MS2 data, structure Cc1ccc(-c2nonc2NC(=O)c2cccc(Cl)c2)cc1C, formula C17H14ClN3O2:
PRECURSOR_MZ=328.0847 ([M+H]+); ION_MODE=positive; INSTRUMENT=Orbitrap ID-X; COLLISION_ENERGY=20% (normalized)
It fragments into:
105.070	6
123.080	6
131.073	6
133.076	10
138.994	52
148.075	100
181.016	9
298.087	50
328.085	23
